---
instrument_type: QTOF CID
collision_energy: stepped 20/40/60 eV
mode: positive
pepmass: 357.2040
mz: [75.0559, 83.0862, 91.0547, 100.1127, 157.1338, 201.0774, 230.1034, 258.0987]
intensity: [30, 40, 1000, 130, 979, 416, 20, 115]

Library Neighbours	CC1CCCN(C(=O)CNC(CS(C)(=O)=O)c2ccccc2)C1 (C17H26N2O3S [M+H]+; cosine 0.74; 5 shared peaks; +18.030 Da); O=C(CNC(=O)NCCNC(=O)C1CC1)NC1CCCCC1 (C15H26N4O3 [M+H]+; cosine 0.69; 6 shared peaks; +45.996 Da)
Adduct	[M+H]+
Candidate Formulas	C16H33ClO6 (+0.4 ppm), C18H24N6O2 (+1.8 ppm), C12H29ClN6O4 (+8.0 ppm), C18H26F6 (+8.0 ppm), C13H22F2N10 (-8.3 ppm); 49 CHNOPSFCl formulas within 10 ppm
Formula	C18H24N6O2
Groups	amide, urea, benzene ring
Smiles	O=C(CNC(=O)Nc1cn(Cc2ccccc2)nn1)NC1CCCCC1
